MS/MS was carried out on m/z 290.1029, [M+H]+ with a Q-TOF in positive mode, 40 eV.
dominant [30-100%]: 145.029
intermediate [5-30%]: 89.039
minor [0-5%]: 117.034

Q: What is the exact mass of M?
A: 289.0950
Q: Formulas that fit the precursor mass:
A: C7H17ClFN5O4 (+1.1 ppm), C15H15NO5 (+2.1 ppm), C16H11N5O (-2.5 ppm), C7H18Cl2FN7 (-9.9 ppm); 34 CHNOPSFCl formulas within 10 ppm
Q: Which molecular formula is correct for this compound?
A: C15H15NO5
Q: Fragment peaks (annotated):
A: 145.029 C9H5O2+, 89.039 C7H5+
Q: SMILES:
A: O=C(c1coc2ccccc12)N1CCC(O)(C(=O)O)CC1
